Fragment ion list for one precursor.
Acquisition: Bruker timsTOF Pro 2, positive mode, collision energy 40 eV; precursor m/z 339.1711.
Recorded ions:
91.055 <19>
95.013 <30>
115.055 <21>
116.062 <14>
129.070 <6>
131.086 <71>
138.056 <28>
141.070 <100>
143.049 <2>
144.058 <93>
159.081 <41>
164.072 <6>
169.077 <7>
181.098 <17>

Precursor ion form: [M+H]+
Which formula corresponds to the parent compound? C20H22N2O3
Report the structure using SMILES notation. Cc1ccccc1C1CC1C(=O)N1CCN(C(=O)c2ccco2)CC1
